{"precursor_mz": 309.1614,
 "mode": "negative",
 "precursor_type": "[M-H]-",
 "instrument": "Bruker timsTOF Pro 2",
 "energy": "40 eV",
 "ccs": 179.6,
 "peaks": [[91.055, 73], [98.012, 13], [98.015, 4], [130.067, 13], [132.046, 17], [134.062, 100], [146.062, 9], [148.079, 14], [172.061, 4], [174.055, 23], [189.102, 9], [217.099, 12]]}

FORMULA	C19H22N2O2
RDBE	10
SMILES	CCC(NC(=O)CNC(=O)c1ccccc1C)c1ccccc1
